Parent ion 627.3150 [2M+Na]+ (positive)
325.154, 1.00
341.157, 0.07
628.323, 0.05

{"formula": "C17H22N2O3", "instrument": "Bruker timsTOF Pro 2", "collision_energy": "20 eV", "ccs": "255.1"}
